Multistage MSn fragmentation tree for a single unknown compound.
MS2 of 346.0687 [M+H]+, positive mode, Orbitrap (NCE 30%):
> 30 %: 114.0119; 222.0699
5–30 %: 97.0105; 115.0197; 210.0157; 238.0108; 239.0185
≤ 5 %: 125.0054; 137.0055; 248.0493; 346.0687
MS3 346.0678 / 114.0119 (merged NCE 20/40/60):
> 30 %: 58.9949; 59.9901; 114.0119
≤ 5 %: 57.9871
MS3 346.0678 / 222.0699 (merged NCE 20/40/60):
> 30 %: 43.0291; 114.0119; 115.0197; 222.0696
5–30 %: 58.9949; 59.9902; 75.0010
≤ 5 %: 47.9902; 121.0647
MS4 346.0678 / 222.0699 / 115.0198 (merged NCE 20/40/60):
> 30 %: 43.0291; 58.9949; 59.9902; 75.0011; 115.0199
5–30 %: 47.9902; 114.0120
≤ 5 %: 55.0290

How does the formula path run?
C16H16N3O2S2+, minus C13H12O2S gives C3H4N3S+
C16H16N3O2S2+, minus C6H4OS gives C10H12N3OS+, minus C7H7O gives C3H5N3S+
FORMULA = C16H15N3O2S2
SMILES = Cc1ccc(OCc2nnc(NC(=O)Cc3cccs3)s2)cc1
